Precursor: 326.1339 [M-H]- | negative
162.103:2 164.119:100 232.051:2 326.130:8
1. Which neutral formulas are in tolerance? C18H21N3OS (+2.0 ppm), C13H27FNO3PS (-6.6 ppm), C11H18FN9S (+6.7 ppm), C8H16F3N9O2 (+10.0 ppm); 42 CHNOPSFCl formulas within 10 ppm
2. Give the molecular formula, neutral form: C18H21N3OS
3. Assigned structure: Cc1cc(C2CCCN(C(=O)C3CSc4ccccc43)C2)n[nH]1
4. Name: 1-(2,3-dihydro-1-benzothiophene-3-carbonyl)-3-(5-methyl-1H-pyrazol-3-yl)piperidine
5. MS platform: Bruker timsTOF Pro 2
6. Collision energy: 20/40/60 eV combined
7. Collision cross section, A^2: 175.4
